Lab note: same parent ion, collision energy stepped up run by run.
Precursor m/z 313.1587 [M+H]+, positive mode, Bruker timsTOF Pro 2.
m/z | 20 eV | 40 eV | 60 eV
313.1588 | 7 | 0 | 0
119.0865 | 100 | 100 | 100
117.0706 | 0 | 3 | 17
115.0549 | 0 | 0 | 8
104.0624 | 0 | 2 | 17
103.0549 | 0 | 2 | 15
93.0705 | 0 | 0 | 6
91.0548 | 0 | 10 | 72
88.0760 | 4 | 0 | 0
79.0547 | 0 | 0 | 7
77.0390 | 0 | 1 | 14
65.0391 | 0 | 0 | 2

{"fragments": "119.0865 C9H11+; 117.0706 C9H9+; 104.0624 C8H8+; 103.0549 C8H7+; 91.0548 C7H7+; 77.0390 C6H5+", "formula": "C15H24N2O3S", "smiles": "Cc1ccc(CNCCS(=O)(=O)N2CCOCC2)cc1C", "name": "[(3,4-dimethylphenyl)methyl][2-(morpholine-4-sulfonyl)ethyl]amine"}
